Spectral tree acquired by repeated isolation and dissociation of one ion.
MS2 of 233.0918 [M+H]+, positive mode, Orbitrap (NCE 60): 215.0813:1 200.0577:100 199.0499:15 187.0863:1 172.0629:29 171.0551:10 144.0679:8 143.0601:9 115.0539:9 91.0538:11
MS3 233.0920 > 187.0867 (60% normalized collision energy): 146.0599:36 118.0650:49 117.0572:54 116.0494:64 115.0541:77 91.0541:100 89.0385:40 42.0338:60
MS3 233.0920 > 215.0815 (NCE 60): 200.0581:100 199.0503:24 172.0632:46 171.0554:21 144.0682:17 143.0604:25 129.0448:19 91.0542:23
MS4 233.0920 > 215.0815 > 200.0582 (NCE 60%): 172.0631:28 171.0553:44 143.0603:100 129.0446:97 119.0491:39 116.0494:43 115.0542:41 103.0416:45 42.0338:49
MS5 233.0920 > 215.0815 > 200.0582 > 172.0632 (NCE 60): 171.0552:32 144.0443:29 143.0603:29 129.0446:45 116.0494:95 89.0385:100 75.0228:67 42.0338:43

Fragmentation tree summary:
C12H13N2O3+ -(CH2O2)-> C11H11N2O+
C12H13N2O3+ -(H2O)-> C12H11N2O2+ -(CH3)-> C11H8N2O2+ -(CO)-> C10H8N2O+
- Elemental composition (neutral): C12H12N2O3
- Deduced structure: COc1ccccc1-c1nn(C)cc1C(=O)O
- What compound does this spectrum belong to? 3-(2-methoxyphenyl)-1-methyl-1H-pyrazole-4-carboxylic acid
